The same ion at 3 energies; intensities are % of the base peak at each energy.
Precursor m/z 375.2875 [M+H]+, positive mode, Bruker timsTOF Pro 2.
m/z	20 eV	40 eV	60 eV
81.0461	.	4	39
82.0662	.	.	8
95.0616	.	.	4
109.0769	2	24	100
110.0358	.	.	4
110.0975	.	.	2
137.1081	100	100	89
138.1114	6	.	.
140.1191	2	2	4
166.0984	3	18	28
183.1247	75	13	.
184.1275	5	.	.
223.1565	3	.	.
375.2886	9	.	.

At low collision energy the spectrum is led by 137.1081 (C8H13N2+); at high energy, 109.0769 (C6H9N2+) takes over.
FRAGMENTS: 183.1247 C8H15N4O+; 166.0984 C8H12N3O+; 137.1081 C8H13N2+; 109.0769 C6H9N2+; 81.0461 C4H5N2+
FORMULA: C20H34N6O
NAME: 3-(1,3-di-tert-butyl-1H-pyrazol-5-yl)-1-[1-(1-ethyl-1H-pyrazol-4-yl)propyl]urea
SMILES: CCC(NC(=O)Nc1cc(C(C)(C)C)nn1C(C)(C)C)c1cnn(CC)c1
